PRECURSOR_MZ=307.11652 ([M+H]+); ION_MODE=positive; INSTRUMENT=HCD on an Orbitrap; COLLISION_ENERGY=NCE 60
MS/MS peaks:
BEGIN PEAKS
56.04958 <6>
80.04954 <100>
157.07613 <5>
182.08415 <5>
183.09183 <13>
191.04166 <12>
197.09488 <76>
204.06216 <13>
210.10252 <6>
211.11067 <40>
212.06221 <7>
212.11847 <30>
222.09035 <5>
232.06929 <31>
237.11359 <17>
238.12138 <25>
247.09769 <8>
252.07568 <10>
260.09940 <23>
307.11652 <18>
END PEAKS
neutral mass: 306.1092
precursor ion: C15H14F3N4+
fragments: 260.09940 C14H12F2N3+; 247.09769 C15H11N4+; 238.12138 C14H14N4+; 237.11359 C14H13N4+; 222.09035 C13H10N4+; 210.10252 C13H12N3+
formula: C15H13F3N4
rdbe: 10
groups: aniline nitrogen, benzene ring, pyrazole, pyrimidine, trifluoromethyl
smiles: CNc1cc(C)nc2c(-c3ccccc3)c(C(F)(F)F)nn12
